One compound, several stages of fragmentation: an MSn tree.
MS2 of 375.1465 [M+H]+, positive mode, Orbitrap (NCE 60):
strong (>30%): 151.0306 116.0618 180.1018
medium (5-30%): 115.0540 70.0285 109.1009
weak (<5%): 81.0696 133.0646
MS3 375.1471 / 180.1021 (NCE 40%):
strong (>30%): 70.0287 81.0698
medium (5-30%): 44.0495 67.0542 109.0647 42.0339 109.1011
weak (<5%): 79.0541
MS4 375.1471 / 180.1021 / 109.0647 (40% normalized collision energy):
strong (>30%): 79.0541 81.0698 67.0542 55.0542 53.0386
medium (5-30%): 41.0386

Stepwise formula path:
C20H24ClN2O3+, minus C10H10ClNO gives C10H14NO2+, minus C3H5NO gives C7H9O+
{"formula": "C20H23ClN2O3", "smiles": "CC(C(=O)NC1CCc2cc(Cl)ccc21)N1C(=O)C2CCCCC2C1=O"}
